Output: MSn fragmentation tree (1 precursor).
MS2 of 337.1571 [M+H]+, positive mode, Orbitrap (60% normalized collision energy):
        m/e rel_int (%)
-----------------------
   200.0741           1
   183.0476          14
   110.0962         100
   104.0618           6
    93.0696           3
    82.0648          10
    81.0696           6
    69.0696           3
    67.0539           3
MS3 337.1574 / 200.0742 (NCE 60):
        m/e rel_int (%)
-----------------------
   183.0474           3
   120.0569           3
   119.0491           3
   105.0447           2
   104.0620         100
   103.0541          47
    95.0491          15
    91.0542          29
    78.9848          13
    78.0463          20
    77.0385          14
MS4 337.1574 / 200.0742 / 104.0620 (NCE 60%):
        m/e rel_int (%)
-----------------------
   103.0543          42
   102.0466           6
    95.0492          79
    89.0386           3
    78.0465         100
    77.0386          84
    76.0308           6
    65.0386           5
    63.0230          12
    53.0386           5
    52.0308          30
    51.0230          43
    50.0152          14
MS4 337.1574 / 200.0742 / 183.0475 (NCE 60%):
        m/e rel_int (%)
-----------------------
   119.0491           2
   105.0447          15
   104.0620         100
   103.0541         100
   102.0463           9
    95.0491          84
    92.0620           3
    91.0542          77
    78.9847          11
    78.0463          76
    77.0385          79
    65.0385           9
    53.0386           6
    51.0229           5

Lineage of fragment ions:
C17H25N2O3S+, minus C8H11NO gives C9H14NO2S+, minus CH6NO2S gives C8H8+
C17H25N2O3S+, minus C8H11NO gives C9H14NO2S+, minus H3N gives C9H11O2S+
Formula	C17H24N2O3S
Smiles	CS(=O)(=O)c1ccccc1CCNC(=O)C12CCCC1NCC2
